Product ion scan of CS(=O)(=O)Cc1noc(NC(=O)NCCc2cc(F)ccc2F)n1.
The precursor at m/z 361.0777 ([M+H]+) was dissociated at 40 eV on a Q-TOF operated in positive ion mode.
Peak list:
99.043 [999]
178.029 [896]
135.024 [72]
180.025 [66]
116.046 [64]
81.001 [60] "CH5O2S+"
98.035 [58] "C3H4N3O+"
121.008 [26]
